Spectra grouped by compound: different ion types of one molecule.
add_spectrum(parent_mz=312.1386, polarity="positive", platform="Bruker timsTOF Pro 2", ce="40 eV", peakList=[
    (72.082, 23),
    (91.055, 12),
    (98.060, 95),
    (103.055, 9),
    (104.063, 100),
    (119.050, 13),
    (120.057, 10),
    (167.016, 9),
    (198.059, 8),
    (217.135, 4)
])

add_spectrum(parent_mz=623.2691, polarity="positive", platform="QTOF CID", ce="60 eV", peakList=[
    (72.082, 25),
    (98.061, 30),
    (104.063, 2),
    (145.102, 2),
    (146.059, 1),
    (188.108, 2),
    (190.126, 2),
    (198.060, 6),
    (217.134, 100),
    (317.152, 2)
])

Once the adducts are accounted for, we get 311.1313 from 312.1386 as [M+H]+, 311.1309 from 623.2691 as [2M+H]+.
1. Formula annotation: C14H21N3O3S
2. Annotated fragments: from the [2M+H]+ precursor, 217.134 C13H17N2O+, 198.060 C9H12NO2S+, 98.061 C5H8NO+, 72.082 C4H10N+
3. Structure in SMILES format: CNS(=O)(=O)Cc1ccc(CNC(=O)N2CCCC2)cc1
4. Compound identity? N-({4-[(methylsulfamoyl)methyl]phenyl}methyl)pyrrolidine-1-carboxamide
